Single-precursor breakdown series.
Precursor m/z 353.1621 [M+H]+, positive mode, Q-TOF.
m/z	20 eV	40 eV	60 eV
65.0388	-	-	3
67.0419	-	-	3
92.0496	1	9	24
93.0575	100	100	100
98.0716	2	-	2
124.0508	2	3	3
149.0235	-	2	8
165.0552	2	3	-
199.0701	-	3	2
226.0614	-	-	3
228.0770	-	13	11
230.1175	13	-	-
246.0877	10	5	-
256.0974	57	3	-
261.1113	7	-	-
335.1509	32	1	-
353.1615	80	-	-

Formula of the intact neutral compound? C19H20N4O3
Can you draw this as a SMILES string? c1(NC(=O)c2ccc(OCc3ccncc3)c(OCC)c2)ccn(C)n1
